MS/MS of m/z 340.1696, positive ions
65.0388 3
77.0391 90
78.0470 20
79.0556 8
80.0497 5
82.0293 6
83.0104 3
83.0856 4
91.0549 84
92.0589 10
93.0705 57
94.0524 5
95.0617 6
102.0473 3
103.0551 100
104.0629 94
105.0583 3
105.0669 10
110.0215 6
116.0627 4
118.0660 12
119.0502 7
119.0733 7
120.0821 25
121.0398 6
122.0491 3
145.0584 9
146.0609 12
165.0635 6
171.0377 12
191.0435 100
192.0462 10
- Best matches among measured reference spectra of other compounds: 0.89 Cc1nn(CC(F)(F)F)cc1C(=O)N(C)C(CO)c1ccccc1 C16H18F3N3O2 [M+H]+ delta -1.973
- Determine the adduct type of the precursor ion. [M+H]+
- What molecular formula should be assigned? C16H25N3O3S
- Assign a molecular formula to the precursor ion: C16H26N3O3S+
- Which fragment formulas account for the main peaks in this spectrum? 146.0609 C9H8NO+; 120.0821 C8H10N+; 104.0629 C8H8+; 103.0551 C8H7+; 93.0705 C7H9+; 91.0549 C7H7+; 78.0470 C6H6+; 77.0391 C6H5+
- What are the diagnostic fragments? 91.0549 = benzyl/tropylium, 77.0391 = phenyl
- Predicted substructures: sulfonamide, urea, benzene ring
- Enter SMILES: CNS(=O)(=O)Cc1ccc(CNC(=O)NC2CCCCC2)cc1
- Instrument: Bruker timsTOF Pro 2
- Collision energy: 60 eV
- Collision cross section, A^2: 176.7
